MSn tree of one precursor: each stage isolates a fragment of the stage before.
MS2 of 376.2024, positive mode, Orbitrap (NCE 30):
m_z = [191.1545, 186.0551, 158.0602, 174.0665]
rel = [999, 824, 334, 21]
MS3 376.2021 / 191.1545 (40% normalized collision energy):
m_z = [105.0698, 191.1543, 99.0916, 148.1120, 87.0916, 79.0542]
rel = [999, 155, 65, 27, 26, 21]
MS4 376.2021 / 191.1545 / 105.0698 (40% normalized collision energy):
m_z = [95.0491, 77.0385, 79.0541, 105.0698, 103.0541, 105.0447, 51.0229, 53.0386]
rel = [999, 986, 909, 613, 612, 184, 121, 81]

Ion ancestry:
C23H26N3O2+, minus C11H7NO2 gives C12H19N2+, minus C4H10N2 gives C8H9+
Q: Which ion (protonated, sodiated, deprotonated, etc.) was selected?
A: [M+H]+
Q: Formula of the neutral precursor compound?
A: C23H25N3O2
Q: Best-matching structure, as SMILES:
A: O=C(Cc1cc2ccccc2[nH]c1=O)N1CCN(CCc2ccccc2)CC1
